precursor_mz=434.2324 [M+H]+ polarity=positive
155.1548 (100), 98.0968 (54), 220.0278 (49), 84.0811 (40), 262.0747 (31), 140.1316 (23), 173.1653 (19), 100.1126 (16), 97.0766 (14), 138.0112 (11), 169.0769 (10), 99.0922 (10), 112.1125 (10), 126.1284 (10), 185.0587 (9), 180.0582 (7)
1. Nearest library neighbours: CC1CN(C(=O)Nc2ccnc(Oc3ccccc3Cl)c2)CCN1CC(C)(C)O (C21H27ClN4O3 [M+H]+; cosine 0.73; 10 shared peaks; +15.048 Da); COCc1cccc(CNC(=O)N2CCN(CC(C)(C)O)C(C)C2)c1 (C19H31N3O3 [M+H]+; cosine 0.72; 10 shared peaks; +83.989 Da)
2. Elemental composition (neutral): C22H32ClN5O2
3. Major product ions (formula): 262.0747 C13H13ClN3O+, 220.0278 C10H7ClN3O+, 173.1653 C9H21N2O+, 155.1548 C9H19N2+, 140.1316 C8H16N2+, 100.1126 C6H14N+, 98.0968 C6H12N+, 84.0811 C5H10N+
4. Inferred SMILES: C1(C)CN(C(=O)Nc2cnn(-c3ccccc3Cl)c2C(C)C)CCN1CC(C)(C)O
5. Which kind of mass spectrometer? Bruker timsTOF Pro 2
6. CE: 60 eV
7. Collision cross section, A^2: 206.0
